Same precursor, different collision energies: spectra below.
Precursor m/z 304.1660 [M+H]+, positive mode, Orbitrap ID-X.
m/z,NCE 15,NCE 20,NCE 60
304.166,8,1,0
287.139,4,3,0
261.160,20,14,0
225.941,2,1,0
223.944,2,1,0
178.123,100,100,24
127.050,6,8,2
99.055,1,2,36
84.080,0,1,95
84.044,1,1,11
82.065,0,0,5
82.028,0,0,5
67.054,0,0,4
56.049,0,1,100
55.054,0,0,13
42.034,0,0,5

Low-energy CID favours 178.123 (C11H16NO+), whereas high-energy CID favours 56.049 (C3H6N+).
1. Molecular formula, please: C16H21N3O3
2. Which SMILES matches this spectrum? NC(=O)NC1(C(=O)N2CCC(c3ccc(O)cc3)CC2)CC1
